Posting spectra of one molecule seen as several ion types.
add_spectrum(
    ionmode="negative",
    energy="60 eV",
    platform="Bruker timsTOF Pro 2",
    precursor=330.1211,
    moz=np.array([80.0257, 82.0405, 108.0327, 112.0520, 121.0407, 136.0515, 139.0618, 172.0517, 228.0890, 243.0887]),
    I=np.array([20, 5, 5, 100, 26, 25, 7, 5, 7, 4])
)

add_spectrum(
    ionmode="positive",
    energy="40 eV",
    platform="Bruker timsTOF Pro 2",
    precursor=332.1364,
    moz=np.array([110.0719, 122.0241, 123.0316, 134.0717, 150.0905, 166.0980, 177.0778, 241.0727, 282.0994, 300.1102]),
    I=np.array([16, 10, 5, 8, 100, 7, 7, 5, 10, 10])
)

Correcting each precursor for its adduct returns 331.1284 from 330.1211 as [M-H]-, 331.1291 from 332.1364 as [M+H]+.
formula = C15H17N5O4
fragments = from the [M-H]- precursor, 228.0890 C11H10N5O-, 136.0515 C6H6N3O-, 121.0407 C6H5N2O-, 112.0520 C4H6N3O-, 80.0257 C3H2N3-
smiles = COCc1nc2n(n1)CCCC2NC(=O)c1ccc(C(=O)O)cn1
